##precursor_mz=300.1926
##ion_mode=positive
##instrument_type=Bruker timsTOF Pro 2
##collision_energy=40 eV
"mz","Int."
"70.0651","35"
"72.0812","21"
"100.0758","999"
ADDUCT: [M+H]+
FORMULA: C14H25N3O4
GROUPS: carboxylic acid; amide; tertiary amine; piperazine; morpholine
SMILES: CCC(C(=O)O)N1CCN(C(=O)CN2CCOCC2)CC1
